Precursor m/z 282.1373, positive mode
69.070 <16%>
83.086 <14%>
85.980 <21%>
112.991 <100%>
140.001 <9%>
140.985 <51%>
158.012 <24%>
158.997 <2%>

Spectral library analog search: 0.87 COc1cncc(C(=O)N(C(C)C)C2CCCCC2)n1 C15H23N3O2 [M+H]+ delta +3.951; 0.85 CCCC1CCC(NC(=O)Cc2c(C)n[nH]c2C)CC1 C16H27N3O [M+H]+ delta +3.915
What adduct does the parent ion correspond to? [M+H]+
Formula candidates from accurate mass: C14H20ClN3O (+1.9 ppm), C9H20FN5O2S (-7.6 ppm), C9H17F6N3 (-9.4 ppm), C17H16FN3 (-10.0 ppm); 20 CHNOPSFCl formulas within 10 ppm
Deduce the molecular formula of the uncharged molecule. C14H20ClN3O
Compound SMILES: CC1CC(C)(C)CCC1NC(=O)c1ncncc1Cl
MS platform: Bruker timsTOF Pro 2
CE: 40 eV
CCS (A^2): 162.5
